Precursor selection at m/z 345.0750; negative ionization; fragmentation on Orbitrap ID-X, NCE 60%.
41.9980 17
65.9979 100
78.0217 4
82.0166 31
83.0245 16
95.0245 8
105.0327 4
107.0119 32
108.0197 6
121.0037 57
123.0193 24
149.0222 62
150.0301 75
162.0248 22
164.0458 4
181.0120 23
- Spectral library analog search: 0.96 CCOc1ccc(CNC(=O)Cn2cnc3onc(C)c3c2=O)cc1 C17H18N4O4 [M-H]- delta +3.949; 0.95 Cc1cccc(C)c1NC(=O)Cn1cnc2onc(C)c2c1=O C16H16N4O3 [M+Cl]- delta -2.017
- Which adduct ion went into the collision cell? [M-H]-
- Candidate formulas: C19H13F3O3 (+1.7 ppm), C16H15ClN4O3 (-2.9 ppm), C13H15FN2O8 (+3.0 ppm), C12H24FO4PS2 (-4.3 ppm), C9H15ClN10OS (-4.8 ppm); 56 CHNOPSFCl formulas within 5 ppm
- Composition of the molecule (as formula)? C16H15ClN4O3
- Top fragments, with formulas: 150.0301 C6H4N3O2-; 121.0037 C5HN2O2-; 108.0197 C4H2N3O-; 105.0327 C5H3N3-; 41.9980 CNO-
- Key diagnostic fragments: 41.9980 = cyanate
- What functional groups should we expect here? amide; benzene ring; pyrimidine; aryl chloride
- Proposed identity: N-[2-(2-CHLOROPHENYL)ETHYL]-2-{3-METHYL-4-OXO-4H,5H-[1,2]OXAZOLO[5,4-D]PYRIMIDIN-5-YL}ACETAMIDE
- Structure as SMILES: c12ncn(CC(=O)NCCc3ccccc3Cl)c(=O)c1c(C)no2
